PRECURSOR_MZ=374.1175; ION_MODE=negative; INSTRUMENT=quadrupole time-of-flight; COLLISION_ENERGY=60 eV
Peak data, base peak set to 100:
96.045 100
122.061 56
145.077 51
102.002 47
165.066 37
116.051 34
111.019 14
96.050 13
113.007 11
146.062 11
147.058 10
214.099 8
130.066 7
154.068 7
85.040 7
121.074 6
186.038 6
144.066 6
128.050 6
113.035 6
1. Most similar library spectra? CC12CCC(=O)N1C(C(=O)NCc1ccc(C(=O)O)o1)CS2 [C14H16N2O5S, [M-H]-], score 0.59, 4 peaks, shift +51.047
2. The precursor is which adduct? [M+HCOO]-
3. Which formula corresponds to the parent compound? C17H19N3O2S
4. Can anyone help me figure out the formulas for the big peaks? 214.099 C12H12N3O-; 165.066 C8H9N2O2-; 145.077 C9H9N2-; 122.061 C7H8NO-; 116.051 C8H6N-; 113.007 C5H5OS-; 102.002 C3H4NOS-; 96.045 C5H6NO-
5. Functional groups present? amide; lactam; thioether; benzene ring; indole
6. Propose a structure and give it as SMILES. CC12CCC(=O)N1C(C(=O)NCc1cc3ccccc3[nH]1)CS2
